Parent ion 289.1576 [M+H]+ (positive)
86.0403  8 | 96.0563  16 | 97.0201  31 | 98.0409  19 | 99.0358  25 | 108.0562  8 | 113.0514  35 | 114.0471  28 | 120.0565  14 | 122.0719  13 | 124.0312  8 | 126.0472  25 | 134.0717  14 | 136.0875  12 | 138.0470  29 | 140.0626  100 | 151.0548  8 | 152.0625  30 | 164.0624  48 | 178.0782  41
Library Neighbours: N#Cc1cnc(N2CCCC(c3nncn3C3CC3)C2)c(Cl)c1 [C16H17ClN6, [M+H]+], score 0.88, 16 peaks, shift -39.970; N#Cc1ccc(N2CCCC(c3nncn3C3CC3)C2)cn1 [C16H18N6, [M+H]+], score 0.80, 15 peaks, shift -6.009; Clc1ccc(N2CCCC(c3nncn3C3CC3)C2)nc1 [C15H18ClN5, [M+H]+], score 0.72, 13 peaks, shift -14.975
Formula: C14H17FN6
Precursor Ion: C14H18FN6+
Fragments: 178.0782 C9H9FN3+; 164.0624 C8H7FN3+; 152.0625 C7H7FN3+; 140.0626 C6H7FN3+; 97.0201 C4H2FN2+
Smiles: n1cn(C2CC2)c(C2CCCN(c3ncc(F)cn3)C2)n1
Instrument: Bruker timsTOF Pro 2
Collision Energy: 60 eV
Ccs: 161.3
